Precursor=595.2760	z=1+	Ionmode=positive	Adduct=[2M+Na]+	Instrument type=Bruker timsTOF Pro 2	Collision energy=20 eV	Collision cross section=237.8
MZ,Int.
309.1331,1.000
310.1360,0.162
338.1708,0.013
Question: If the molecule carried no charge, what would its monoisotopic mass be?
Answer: 286.1430
Question: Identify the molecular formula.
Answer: C15H18N4O2
